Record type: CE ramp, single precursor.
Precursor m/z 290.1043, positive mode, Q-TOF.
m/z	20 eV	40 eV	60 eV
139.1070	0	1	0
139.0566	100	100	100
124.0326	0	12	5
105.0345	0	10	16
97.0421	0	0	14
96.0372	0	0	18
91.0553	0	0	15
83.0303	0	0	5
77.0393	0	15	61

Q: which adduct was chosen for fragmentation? [M+H]+. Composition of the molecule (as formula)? C13H12FN5O2. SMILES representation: COc1ccc(Cn2nnc3c(cnn3C)c2=O)cc1F.
